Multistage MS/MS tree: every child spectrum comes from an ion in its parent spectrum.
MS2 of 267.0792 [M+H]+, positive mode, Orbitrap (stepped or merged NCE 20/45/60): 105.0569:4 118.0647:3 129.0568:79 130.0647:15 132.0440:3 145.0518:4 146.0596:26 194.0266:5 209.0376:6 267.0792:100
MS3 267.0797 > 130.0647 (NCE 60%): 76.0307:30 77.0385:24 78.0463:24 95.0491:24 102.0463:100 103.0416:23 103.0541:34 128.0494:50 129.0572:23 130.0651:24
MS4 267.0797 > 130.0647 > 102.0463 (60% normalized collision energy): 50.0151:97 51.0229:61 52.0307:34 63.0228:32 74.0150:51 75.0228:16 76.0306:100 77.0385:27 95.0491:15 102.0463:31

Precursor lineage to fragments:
C12H15N2O3S+ -(C3H7NO3S)-> C9H8N+ -(CH2N)-> C8H6+
Question: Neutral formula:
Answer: C12H14N2O3S
Question: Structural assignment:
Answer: n1ccc2c(S(=O)(=O)NCCOC)cccc2c1
